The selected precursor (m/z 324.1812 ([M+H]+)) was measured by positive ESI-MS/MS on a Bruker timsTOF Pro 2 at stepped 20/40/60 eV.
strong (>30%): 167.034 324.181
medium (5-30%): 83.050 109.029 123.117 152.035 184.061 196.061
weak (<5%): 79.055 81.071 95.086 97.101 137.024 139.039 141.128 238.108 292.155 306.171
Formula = C17H25NO5
Smiles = c1(C)cc(C(=O)NCC(C)(C)C2CCOCC2)oc1C(=O)OC
